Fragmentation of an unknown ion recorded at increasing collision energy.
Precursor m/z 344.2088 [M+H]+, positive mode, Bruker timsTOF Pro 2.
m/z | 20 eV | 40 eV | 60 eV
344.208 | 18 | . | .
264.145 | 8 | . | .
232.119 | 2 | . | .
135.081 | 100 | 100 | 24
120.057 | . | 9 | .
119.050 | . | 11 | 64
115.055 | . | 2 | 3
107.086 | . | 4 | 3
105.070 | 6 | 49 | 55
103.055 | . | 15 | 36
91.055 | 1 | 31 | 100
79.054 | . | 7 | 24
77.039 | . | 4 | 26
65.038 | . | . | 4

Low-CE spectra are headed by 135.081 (C9H11O+); high-CE spectra are headed by 91.055 (C7H7+).
FRAGMENTS: 135.081 C9H11O+; 119.050 C8H7O+; 105.070 C8H9+; 103.055 C8H7+; 91.055 C7H7+; 79.054 C6H7+; 77.039 C6H5+
FORMULA: C18H25N5O2
SMILES: COCc1ccc(Cn2nnnc2N2CCOCC3(CCC3)C2)cc1
NAME: 9-(1-{[4-(methoxymethyl)phenyl]methyl}-1H-1,2,3,4-tetrazol-5-yl)-6-oxa-9-azaspiro[3.6]decane
